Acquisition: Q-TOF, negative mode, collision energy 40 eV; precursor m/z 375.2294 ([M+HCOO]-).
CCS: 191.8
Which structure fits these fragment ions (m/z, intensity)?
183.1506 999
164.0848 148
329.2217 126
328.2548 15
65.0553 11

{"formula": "C20H30N2O2", "smiles": "CCCC(=O)NCC1CCCN(C(=O)C(CC)c2ccccc2)C1"}
